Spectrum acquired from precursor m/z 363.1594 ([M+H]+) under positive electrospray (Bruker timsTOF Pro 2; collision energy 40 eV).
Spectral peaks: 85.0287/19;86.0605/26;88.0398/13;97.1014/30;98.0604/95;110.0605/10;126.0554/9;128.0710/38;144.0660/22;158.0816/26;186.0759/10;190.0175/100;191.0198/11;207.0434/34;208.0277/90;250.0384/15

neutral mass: 362.1512
candidate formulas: C11H25F2N4O5P (-2.6 ppm), C15H26N2O6S (+2.7 ppm), C13H28FO8P (+4.3 ppm), C17H24F2O6 (-5.4 ppm), C12H28Cl2N4O4 (+9.3 ppm); 86 CHNOPSFCl formulas within 10 ppm
formula: C15H26N2O6S
fragments: 208.0277 C6H10NO5S+; 190.0175 C6H8NO4S+; 98.0604 C5H8NO+
smiles: CC1CCC(NS(=O)(=O)CC(=O)N2CCOC(CC(=O)O)C2)CC1
